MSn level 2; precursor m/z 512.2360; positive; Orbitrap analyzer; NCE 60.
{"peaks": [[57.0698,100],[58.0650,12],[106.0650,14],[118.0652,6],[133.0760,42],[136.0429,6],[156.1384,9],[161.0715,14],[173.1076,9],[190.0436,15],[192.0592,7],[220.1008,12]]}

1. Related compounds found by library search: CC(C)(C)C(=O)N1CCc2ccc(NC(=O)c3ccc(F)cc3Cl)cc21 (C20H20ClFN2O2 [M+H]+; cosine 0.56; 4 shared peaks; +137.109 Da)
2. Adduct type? [M+H]+
3. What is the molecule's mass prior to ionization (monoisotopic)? 511.2287
4. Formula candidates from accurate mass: C23H37N5O4S2 (+0.1 ppm), C23H29N9O5 (-0.9 ppm), C25H44Cl2FNS2 (+2.1 ppm), C28H35Cl2N5 (+3.5 ppm), C23H37F3NO6P (-4.6 ppm); 139 CHNOPSFCl formulas within 5 ppm
5. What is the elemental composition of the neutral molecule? C23H37N5O4S2
6. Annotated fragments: 118.0652 C8H8N+, 58.0650 C3H8N+, 57.0698 C4H9+
7. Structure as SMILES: CCNCCS(=O)(=O)NCC1(c2ccccc2)SC(NC(=O)C(C)(C)C)=NN1C(=O)C(C)(C)C
8. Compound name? Litronesib
